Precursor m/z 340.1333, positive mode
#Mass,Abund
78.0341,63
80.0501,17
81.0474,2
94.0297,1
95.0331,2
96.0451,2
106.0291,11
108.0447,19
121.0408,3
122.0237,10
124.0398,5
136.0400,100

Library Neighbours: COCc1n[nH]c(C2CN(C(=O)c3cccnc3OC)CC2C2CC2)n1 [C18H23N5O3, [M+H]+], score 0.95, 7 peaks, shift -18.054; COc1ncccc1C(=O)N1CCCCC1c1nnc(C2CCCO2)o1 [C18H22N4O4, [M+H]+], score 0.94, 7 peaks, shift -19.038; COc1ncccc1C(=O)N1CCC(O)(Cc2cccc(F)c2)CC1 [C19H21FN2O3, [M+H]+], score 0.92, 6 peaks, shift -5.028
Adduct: [M+H]+
Candidate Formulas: C7H21Cl2F2N9 (-1.4 ppm), C15H21N3O4S (+2.2 ppm), C12H19F2N3O6 (+5.4 ppm), C12H22F5NO2S (-9.2 ppm); 60 CHNOPSFCl formulas within 10 ppm
Formula: C15H21N3O4S
Fragments: 136.0400 C7H6NO2+, 108.0447 C6H6NO+, 78.0341 C5H4N+
Smiles: COc1ncccc1C(=O)N1CC(S(=O)(=O)NC2CCCC2)C1
Instrument: Bruker timsTOF Pro 2
Collision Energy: 60 eV
Ccs: 181.4
